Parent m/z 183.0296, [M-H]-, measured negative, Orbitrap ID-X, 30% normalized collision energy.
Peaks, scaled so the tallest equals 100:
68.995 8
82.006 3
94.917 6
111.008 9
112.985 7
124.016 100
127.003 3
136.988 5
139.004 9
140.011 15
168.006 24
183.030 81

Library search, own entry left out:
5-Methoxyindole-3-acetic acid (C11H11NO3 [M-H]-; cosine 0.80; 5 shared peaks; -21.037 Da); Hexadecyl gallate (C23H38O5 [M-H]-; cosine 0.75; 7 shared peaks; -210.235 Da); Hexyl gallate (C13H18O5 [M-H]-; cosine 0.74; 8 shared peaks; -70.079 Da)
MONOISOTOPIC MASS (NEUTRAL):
184.0372
Give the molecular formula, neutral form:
C8H8O5
Major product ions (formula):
168.006 C7H4O5-; 140.011 C6H4O4-; 139.004 C6H3O4-; 124.016 C6H4O3-
Which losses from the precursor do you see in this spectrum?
CH3 (a methyl radical) to 168.006
Identify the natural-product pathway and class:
Shikimates and Phenylpropanoids; Phenolic acids (C6-C1); Simple phenolic acids
Annotated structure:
COC(=O)c1cc(O)c(O)c(O)c1
Which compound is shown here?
Methyl gallate
